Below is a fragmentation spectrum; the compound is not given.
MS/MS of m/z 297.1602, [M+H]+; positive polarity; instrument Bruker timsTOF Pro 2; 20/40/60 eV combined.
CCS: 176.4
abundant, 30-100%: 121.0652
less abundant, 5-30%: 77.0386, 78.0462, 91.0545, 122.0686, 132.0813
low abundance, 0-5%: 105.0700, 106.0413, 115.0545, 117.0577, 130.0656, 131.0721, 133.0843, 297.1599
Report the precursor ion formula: C18H21N2O2+. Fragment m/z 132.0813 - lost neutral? C9H11NO2. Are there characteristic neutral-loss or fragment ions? 121.0652 = methoxybenzyl, 91.0545 = benzyl/tropylium, 77.0386 = phenyl. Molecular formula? C18H20N2O2. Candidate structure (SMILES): COc1ccc(CNC(=O)CN2CCc3ccccc32)cc1. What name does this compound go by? 2-(2,3-dihydro-1H-indol-1-yl)-N-[(4-methoxyphenyl)methyl]acetamide.
